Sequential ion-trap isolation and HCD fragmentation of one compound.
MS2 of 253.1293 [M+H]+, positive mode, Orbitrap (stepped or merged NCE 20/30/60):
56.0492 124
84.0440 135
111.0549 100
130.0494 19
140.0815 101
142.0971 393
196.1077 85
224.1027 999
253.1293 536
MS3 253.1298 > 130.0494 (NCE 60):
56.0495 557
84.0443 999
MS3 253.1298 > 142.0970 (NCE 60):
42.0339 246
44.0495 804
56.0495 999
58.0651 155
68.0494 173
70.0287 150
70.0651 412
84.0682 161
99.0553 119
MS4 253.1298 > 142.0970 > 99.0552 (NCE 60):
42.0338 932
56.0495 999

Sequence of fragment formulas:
C11H17N4O3+ -(C5H5NO2)-> C6H12N3O+ -(C2H5N)-> C4H7N2O+
FORMULA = C11H16N4O3
SMILES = O=C1CC(C(=O)N2CCN3C(=O)NCC3C2)CN1
